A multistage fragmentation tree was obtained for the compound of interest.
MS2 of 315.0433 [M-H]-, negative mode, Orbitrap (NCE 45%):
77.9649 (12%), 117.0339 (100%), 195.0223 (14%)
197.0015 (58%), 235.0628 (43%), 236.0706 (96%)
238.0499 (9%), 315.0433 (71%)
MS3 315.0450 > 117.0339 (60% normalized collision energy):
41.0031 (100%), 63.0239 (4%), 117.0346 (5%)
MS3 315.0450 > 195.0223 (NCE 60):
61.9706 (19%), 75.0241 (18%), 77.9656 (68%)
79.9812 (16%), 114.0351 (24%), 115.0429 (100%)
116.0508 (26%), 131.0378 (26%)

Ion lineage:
C15H11N2O4S- -(C7H6N2O3S)-> C8H5O-
{"formula": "C15H12N2O4S", "smiles": "NS(=O)(=O)c1ccc(Nc2cc(=O)oc3ccccc23)cc1", "name": "4-[(2-oxochromen-4-yl)amino]benzenesulfonamide"}
